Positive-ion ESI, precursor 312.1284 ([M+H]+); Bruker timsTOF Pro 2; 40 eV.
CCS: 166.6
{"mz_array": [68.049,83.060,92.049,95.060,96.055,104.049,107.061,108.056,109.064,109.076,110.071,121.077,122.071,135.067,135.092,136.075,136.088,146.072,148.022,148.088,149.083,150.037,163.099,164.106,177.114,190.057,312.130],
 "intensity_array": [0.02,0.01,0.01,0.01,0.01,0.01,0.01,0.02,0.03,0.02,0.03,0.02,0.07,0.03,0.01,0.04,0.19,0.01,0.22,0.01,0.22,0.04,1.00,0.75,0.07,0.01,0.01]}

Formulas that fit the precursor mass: C16H17N5S (+2.1 ppm), C8H21N7O2S2 (+4.2 ppm), C8H13F4N9 (-6.0 ppm), C13H21N5S2 (-8.7 ppm), C9H22N5O3PS (+9.7 ppm); 36 CHNOPSFCl formulas within 10 ppm. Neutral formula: C16H17N5S. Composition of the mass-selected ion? C16H18N5S+. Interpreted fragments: 164.106 C8H12N4+; 163.099 C8H11N4+; 149.083 C7H9N4+; 148.022 C8H6NS+; 136.088 C7H10N3+. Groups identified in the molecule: tertiary amine; benzene ring; thiazole. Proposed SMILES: c1ccc2sc(CN3CCn4c(nnc4C4CC4)C3)nc2c1. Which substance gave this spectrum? 2-({3-cyclopropyl-5H,6H,7H,8H-[1,2,4]triazolo[4,3-a]pyrazin-7-yl}methyl)-1,3-benzothiazole.
